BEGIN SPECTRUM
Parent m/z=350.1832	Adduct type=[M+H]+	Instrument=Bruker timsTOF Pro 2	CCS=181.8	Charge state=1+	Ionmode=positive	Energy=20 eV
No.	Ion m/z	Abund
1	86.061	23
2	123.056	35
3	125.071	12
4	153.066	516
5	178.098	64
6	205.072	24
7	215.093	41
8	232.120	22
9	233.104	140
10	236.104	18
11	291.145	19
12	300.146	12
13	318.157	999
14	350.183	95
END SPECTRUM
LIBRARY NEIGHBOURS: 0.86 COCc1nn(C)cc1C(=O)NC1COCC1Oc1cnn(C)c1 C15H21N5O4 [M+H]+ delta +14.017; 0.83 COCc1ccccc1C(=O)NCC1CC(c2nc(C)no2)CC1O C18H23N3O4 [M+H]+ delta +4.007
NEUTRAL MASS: 349.1750
FORMULA: C16H23N5O4
FRAGMENTS: 318.157 C15H20N5O3+; 178.098 C9H12N3O+; 153.066 C7H9N2O2+; 123.056 C6H7N2O+
RDBE: 8
SMILES: CCn1cc(OC2COCC2NC(=O)c2cn(C)nc2COC)cn1
NAME: N-[(3S,4S)-4-[(1-ethyl-1H-pyrazol-4-yl)oxy]oxolan-3-yl]-3-(methoxymethyl)-1-methyl-1H-pyrazole-4-carboxamide
